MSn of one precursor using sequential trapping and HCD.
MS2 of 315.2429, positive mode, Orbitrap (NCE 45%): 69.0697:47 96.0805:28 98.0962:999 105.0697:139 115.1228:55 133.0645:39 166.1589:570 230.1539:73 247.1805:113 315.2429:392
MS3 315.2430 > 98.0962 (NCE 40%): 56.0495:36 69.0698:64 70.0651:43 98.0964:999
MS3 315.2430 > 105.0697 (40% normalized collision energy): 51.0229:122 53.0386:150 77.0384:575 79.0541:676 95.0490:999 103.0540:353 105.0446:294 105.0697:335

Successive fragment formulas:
C20H31N2O+ -(C14H19NO)-> C6H12N+
C20H31N2O+ -(C12H22N2O)-> C8H9+
Q: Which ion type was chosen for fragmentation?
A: [M+H]+
Q: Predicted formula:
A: C20H30N2O
Q: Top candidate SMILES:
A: C1CC(CNC(=O)CCc2ccccc2)CCN1C1CCCC1
